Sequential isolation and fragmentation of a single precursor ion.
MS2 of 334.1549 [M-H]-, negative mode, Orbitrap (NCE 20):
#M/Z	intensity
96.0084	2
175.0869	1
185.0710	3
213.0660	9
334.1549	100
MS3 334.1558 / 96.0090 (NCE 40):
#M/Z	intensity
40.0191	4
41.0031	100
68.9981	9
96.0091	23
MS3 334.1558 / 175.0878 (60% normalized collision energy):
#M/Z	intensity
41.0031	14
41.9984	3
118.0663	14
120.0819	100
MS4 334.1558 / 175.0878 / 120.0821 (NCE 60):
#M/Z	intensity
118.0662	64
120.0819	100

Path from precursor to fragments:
C20H20N3O2-, minus C10H9NO gives C10H11N2O-, minus C2HNO gives C8H10N-
- Formula: C20H21N3O2
- Any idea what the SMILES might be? Cc1ccc(-c2cc(=O)n(CC(=O)Nc3ccc(C)c(C)c3)[nH]2)cc1
- Name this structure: N-(3,4-DIMETHYLPHENYL)-2-[3-(4-METHYLPHENYL)-5-OXO-2,5-DIHYDRO-1H-PYRAZOL-1-YL]ACETAMIDE
